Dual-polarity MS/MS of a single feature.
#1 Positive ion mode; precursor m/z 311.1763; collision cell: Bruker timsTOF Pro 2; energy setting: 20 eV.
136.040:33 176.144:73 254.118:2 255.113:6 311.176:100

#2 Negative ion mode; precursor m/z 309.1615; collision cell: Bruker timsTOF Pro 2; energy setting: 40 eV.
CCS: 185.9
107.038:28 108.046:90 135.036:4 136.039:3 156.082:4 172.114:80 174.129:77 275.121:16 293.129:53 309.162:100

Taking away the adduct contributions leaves 310.1690 from 311.1763 as [M+H]+; 310.1688 from 309.1615 as [M-H]-.
Formula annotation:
C19H22N2O2
Which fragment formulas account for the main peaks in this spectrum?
from the [M+H]+ precursor, 255.113 C15H15N2O2+, 176.144 C12H18N+, 136.040 C7H6NO2+
Proper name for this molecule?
5-(5-tert-butyl-2,3-dihydro-1H-indole-1-carbonyl)-2-methyl-1,4-dihydropyridin-4-one
Write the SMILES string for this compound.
Cc1cc(=O)c(C(=O)N2CCc3cc(C(C)(C)C)ccc32)c[nH]1
